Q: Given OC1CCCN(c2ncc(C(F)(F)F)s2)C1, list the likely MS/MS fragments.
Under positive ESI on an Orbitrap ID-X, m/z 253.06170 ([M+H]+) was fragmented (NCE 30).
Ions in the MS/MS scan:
**DOMINANT (above 30% of base peak)** 207.01979 [C7H6F3N2S+]; 235.05096 [C9H10F3N2S+]; 253.06158 [C9H12F3N2OS+]
**INTERMEDIATE (5-30%)** 181.00417 [C5H4F3N2S+]
